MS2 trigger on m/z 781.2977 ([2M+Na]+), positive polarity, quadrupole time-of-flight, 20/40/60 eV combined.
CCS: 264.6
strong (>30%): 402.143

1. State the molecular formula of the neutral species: C21H21N3O4
